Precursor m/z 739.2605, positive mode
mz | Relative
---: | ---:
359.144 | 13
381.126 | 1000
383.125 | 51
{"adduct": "[2M+Na]+", "formula": "C19H22N2O3S", "rdbe": "10", "instrument": "Bruker timsTOF Pro 2", "collision_energy": "40 eV", "ccs": "253.4"}
